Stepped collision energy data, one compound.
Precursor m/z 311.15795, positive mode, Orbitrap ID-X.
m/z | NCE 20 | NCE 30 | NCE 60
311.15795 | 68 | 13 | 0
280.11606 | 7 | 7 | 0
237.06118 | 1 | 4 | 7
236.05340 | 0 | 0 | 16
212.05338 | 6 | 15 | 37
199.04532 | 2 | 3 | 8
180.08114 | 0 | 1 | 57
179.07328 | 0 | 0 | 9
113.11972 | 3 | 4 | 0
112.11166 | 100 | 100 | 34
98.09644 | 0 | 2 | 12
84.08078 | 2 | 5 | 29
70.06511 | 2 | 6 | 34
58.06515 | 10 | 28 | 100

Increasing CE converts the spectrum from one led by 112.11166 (C7H14N+) to one led by 58.06515 (C3H8N+).
Question: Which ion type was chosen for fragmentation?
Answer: [M+H]+
Question: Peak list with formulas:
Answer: 236.05340 C15H10NS+; 212.05338 C13H10NS+; 180.08114 C13H10N+; 112.11166 C7H14N+; 98.09644 C6H12N+; 84.08078 C5H10N+; 70.06511 C4H8N+; 58.06515 C3H8N+
Question: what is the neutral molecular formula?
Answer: C19H22N2S
Question: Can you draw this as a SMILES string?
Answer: CN1CCCC(CN2c3ccccc3Sc3ccccc32)C1
Question: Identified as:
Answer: Pecazine
